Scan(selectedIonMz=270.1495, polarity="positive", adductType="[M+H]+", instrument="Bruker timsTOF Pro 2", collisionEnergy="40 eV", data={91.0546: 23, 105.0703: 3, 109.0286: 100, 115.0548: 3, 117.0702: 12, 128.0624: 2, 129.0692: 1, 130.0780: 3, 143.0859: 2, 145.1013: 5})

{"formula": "C17H19NO2", "smiles": "Cc1occc1C(=O)N1CCC(Cc2ccccc2)C1"}
